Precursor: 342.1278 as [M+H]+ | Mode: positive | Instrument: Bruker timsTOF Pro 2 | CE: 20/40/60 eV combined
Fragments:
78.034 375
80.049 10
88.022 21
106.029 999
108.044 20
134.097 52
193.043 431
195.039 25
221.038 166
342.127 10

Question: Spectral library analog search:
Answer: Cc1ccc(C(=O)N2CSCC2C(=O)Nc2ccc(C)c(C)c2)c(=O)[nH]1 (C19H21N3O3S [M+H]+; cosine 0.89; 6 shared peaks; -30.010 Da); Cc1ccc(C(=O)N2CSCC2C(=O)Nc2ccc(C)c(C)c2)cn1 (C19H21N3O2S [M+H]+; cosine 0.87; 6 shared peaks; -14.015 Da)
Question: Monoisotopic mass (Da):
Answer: 341.1198
Question: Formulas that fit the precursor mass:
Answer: C14H22ClF2NO4 (-0.1 ppm), C18H19N3O2S (+2.1 ppm), C10H20F5N3O2S (+2.6 ppm), C15H17F2N3O4 (+5.3 ppm), C12H24ClN3O4S (+8.6 ppm); 65 CHNOPSFCl formulas within 10 ppm
Question: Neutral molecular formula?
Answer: C18H19N3O2S
Question: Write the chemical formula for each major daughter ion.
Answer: 193.043 C9H9N2OS+, 106.029 C6H4NO+, 78.034 C5H4N+
Question: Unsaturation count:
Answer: 11
Question: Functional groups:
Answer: amide, thioether, benzene ring, pyridine
Question: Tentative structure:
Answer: Cc1ccc(NC(=O)C2CSCN2C(=O)c2cccnc2)cc1C
